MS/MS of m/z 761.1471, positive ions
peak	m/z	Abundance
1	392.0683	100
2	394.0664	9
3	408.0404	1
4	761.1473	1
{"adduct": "[2M+Na]+", "neutral_mass": "369.0783", "formula": "C18H15N3O4S", "instrument": "Bruker timsTOF Pro 2", "collision_energy": "20 eV", "ccs": "253.9"}
